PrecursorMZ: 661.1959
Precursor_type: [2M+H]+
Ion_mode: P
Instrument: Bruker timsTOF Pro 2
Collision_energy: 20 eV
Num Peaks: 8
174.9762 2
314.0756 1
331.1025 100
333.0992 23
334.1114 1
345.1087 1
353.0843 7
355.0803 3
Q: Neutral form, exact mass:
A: 330.0947
Q: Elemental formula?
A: C15H17ClF2N2O2
Q: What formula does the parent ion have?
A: C30H35Cl2F4N4O4+
Q: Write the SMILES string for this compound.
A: NC(=O)CC1CCCN(C(=O)c2cc(F)c(Cl)cc2F)CC1
